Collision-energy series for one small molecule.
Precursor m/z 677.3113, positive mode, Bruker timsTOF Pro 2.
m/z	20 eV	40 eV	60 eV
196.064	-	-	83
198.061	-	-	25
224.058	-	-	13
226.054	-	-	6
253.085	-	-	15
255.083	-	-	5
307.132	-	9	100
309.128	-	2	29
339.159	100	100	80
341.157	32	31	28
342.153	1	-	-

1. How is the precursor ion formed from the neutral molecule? [2M+H]+
2. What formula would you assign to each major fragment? 307.132 C15H20ClN4O+, 253.085 C11H14ClN4O+, 224.058 C10H11ClN3O+, 196.064 C9H11ClN3+
3. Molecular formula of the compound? C16H23ClN4O2
4. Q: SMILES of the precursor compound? COC1CCN(C(=O)c2nc(N3CCCCC3)ncc2Cl)CC1
